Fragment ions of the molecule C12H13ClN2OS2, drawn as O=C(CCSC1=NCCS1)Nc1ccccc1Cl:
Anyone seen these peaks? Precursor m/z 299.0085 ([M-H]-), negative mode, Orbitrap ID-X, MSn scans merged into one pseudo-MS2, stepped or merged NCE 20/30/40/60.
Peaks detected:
Mass|height|ion
57.975|36|CNS-
70.066|5|
90.035|16|C6H4N-
117.979|3|C3H4NS2-
126.011|100|C6H5ClN-
223.064|60|
299.009|14|C12H12ClN2OS2-
